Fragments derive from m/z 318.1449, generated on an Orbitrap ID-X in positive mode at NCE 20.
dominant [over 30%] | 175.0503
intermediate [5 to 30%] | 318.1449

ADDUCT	[M+H]+
FORMULA	C16H19N3O4
FRAGMENTS	175.0503 C9H7N2O2+
SMILES	Cn1cc(C(=O)NC2CCC(C(=O)O)CC2)c(-c2ccco2)n1
